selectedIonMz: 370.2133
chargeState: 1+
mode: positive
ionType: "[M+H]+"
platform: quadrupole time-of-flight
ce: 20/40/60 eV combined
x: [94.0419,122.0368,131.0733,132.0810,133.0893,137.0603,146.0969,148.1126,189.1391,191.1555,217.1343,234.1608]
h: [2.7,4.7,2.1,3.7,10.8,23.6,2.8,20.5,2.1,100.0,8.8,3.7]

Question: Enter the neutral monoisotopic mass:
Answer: 369.2052
Question: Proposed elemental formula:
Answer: C21H27N3O3
Question: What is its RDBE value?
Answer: 10
Question: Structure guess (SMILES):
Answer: COc1cc(CNC(=O)N2CCN(c3cccc(C)c3C)CC2)ccc1O
